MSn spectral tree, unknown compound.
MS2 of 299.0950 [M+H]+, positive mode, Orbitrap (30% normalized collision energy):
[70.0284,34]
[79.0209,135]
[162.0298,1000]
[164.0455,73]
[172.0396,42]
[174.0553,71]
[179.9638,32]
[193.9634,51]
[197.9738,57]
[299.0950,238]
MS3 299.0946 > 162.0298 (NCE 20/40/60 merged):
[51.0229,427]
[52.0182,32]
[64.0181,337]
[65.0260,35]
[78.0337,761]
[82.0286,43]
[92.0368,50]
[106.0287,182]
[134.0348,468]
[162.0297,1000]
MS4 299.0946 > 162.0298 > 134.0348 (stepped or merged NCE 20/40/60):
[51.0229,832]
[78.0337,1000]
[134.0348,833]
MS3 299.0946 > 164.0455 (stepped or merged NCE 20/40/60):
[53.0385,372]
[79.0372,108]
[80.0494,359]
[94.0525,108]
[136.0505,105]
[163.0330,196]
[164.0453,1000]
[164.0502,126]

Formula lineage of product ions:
C15H12FN4O2+ -(C8H8FN)-> C7H4N3O2+ -(CO)-> C6H4N3O+
C15H12FN4O2+ -(C8H6FN)-> C7H6N3O2+
1. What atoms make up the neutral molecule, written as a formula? C15H11FN4O2
2. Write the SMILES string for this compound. O=C(c1ccc2n[nH]c(=O)n2c1)N1CCc2cc(F)ccc21
